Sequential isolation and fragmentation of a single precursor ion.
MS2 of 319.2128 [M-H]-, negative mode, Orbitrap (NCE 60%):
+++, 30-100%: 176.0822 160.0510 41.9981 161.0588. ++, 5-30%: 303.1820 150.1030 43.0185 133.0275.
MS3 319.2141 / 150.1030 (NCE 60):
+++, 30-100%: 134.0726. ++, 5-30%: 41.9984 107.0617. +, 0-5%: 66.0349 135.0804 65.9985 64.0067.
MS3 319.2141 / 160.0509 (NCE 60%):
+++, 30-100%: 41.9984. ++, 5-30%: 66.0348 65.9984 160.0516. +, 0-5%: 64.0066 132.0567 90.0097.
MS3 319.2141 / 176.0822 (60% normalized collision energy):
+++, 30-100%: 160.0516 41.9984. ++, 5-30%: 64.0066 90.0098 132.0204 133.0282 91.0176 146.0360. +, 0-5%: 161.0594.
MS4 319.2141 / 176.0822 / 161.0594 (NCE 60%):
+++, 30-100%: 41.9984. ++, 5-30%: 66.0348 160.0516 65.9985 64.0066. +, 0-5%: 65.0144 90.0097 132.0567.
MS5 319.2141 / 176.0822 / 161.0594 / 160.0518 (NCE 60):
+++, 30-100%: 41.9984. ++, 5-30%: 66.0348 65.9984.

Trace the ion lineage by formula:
C17H27N4O2-, minus C9H15NO2 gives C8H12N3-
C17H27N4O2-, minus C9H21NO gives C8H6N3O-
C17H27N4O2-, minus C8H17NO gives C9H10N3O-, minus CH3 gives C8H7N3O-, minus H gives C8H6N3O-
Q: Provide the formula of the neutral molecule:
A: C17H28N4O2
Q: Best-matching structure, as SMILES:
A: CCOCC1CCCN(C(=O)Nc2cnc(C(C)(C)C)nc2)C1
